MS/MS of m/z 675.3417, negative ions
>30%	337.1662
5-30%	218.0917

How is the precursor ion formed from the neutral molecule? [2M-H]-. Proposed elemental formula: C19H22N4O2. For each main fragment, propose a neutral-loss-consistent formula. 337.1662 C19H21N4O2-, 218.0917 C11H12N3O2-. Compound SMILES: O=C(NCCCC(=O)N1CCc2ccccc21)c1cc(C2CC2)[nH]n1. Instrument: Bruker timsTOF Pro 2. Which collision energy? 20 eV. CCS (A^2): 249.3.
